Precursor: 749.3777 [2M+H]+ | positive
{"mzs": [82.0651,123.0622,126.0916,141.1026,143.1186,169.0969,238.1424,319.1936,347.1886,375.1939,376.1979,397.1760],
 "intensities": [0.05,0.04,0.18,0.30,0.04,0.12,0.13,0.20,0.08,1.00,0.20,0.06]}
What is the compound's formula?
C18H23FN6O2
Assign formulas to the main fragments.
375.1939 C18H24FN6O2+; 169.0969 C8H13N2O2+; 141.1026 C7H13N2O+; 126.0916 C7H12NO+; 82.0651 C5H8N+
Structure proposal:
Cc1nnnn1C(Cc1ccc(F)cc1)C(=O)N1CCC(CC(N)=O)CC1
Which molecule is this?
2-{1-[3-(4-fluorophenyl)-2-(5-methyl-1H-1,2,3,4-tetrazol-1-yl)propanoyl]piperidin-4-yl}acetamide
MS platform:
Bruker timsTOF Pro 2
Which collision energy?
stepped 20/40/60 eV
Collision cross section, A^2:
267.9
